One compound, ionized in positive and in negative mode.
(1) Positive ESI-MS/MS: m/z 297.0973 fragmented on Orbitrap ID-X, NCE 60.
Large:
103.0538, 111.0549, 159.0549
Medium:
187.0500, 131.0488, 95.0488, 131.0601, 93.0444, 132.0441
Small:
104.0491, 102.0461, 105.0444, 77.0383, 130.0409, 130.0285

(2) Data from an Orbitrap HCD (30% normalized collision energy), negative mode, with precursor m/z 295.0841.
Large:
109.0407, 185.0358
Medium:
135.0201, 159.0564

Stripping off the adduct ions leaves 296.0900 from 297.0973 as [M+H]+, 296.0914 from 295.0841 as [M-H]-.
1. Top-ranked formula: C15H12N4O3
2. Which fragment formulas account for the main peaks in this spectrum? from the [M-H]- precursor, 185.0358 C10H5N2O2-, 159.0564 C9H7N2O-, 135.0201 C6H3N2O2-, 109.0407 C5H5N2O-
3. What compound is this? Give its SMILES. O=C(Cc1n[nH]c(=O)c2ccccc12)Nc1ccc[nH]c1=O
